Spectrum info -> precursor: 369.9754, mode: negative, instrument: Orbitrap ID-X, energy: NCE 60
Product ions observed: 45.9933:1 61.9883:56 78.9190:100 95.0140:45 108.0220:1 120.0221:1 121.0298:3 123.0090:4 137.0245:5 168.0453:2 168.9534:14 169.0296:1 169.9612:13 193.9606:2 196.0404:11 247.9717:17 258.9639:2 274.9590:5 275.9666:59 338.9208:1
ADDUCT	[M-H]-
NEUTRAL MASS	370.9827
PRECURSOR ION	C14H13BrNO4S-
FRAGMENTS	169.9612 C6H5BrN-; 168.9534 C6H4BrN-; 121.0298 C7H5O2-; 78.9190 Br-
DIAGNOSTIC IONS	78.9190 = bromide
FORMULA	C14H14BrNO4S
RDBE	8
GROUPS	methoxy; aniline nitrogen; sulfonamide; benzene ring; aryl bromide
SMILES	c1cc(NS(=O)(=O)c2cc(OC)ccc2OC)ccc1Br
